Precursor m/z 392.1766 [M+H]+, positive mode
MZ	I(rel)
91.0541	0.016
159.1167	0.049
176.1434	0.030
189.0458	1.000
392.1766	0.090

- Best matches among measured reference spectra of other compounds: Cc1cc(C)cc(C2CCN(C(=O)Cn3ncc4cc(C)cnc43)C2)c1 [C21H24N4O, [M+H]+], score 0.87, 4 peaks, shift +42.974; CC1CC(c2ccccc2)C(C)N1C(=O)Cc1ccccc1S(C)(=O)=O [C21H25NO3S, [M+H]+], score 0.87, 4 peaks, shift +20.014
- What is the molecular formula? C23H22FN3O2
- Key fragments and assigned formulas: 189.0458 C10H6FN2O+; 159.1167 C12H15+
- Neutral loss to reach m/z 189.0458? C13H17NO
- What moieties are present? amide, benzene ring, pyridine, aryl fluoride
- Structure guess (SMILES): O=C(NCC1(c2ccccc2)CCCC1)C(=O)Nc1cnc2c(F)cccc2c1
- Which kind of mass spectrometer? Orbitrap ID-X
- Collision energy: NCE 30
